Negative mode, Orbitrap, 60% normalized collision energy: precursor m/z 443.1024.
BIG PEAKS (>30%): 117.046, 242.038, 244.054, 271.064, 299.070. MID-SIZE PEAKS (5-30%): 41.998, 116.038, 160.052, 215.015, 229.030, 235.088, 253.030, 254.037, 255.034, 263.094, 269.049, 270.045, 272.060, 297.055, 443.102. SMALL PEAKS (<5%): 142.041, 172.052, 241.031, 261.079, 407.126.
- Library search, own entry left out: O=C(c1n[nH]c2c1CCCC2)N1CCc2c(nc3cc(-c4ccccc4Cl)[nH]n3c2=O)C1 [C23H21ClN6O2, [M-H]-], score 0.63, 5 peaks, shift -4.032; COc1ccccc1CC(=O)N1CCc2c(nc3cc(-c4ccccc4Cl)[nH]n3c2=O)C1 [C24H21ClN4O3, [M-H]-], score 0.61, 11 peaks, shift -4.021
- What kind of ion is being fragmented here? [M-H]-
- Which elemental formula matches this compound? C23H17ClN6O2
- Assign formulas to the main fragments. 299.070 C15H12ClN4O-; 271.064 C15H12ClN2O-; 160.052 C8H6N3O-; 117.046 C7H5N2-; 41.998 CNO-
- Can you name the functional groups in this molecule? amide; benzene ring; imidazole; pyrazole; pyrimidine; aryl chloride
- Putative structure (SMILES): O=C(c1ccc2nc[nH]c2c1)N1CCc2c(nc3cc(-c4ccccc4Cl)[nH]n3c2=O)C1
